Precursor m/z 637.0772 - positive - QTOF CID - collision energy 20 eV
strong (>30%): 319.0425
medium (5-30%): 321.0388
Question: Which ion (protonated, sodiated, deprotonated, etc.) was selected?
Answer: [2M+H]+
Question: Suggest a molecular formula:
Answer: C11H14N2O5S2
